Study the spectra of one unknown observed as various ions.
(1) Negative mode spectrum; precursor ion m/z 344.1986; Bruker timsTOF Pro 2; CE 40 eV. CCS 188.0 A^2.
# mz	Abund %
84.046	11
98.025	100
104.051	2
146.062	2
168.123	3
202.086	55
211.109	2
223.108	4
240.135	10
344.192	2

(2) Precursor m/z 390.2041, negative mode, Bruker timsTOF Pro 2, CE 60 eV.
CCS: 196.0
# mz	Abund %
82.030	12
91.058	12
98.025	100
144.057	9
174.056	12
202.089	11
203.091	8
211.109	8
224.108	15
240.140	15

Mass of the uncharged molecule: 345.2059 from 344.1986 as [M-H]-; 345.2059 from 390.2041 as [M+HCOO]-.
MolecularFormula: C19H27N3O3
What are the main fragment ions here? from the [M-H]- precursor, 240.135 C11H18N3O3-, 223.108 C11H15N2O3-, 202.086 C12H12NO2-, 98.025 C4H4NO2-, 84.046 C4H6NO-
SMILES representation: Cc1ccccc1CNC(=O)C1CC(=O)N(CCN2CCOCC2)C1
Identify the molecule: N-[(2-methylphenyl)methyl]-1-[2-(morpholin-4-yl)ethyl]-5-oxopyrrolidine-3-carboxamide
